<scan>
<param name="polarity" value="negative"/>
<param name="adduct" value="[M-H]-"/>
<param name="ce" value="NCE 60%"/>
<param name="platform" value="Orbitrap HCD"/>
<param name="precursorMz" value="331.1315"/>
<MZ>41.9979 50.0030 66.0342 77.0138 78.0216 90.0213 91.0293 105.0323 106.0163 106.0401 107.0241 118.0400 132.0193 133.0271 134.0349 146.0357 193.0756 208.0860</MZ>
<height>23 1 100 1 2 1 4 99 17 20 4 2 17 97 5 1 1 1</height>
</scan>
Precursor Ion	C18H15N6O-
Fragments	41.9979 CNO-
Diagnostic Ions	41.9979 = cyanate
Formula	C18H16N6O
Rdbe	14
Smiles	O=C(Nc1cccn2nnnc12)C(Cc1ccccc1)n1cccc1
